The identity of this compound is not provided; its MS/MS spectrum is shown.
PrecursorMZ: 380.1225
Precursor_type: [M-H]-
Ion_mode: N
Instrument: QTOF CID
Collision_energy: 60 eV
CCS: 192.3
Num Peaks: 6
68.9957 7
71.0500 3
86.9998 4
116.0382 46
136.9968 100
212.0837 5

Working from [M-H]-: M = 380.1225 + 1.0073 = 381.1298 Da.
Formula: C18H18F3N3O3, -0.7 ppm, RDBE 10 (one of 117 candidates at 10 ppm).
Sub-formulas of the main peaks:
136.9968 C3F3N2O-, loss of C15H17NO2
116.0382 C7H4N2-, loss of C11H13F3NO3
71.0500 C4H7O-, loss of C14H10F3N3O2
68.9957 CF3-, loss of C17H17N3O3
Structure: CC1(C)C(NC(=O)c2ccc(-c3noc(C(F)(F)F)n3)cc2)C2CCOC21 (C18H18F3N3O3).
Because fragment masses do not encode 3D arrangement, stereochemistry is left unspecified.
